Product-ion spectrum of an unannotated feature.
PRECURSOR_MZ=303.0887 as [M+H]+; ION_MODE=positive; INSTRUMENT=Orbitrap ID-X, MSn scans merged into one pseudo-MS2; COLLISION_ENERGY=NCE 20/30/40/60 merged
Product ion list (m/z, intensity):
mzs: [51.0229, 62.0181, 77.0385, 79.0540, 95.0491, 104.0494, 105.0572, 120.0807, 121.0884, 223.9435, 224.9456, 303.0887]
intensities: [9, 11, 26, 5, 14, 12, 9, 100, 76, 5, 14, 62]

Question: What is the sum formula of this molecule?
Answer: C12H13F3N4S
Question: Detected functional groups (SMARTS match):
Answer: aniline nitrogen, benzene ring, trifluoromethyl
Question: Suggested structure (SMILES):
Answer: CN(C)c1cccc(-n2c(C(F)(F)F)nn(C)c2=S)c1
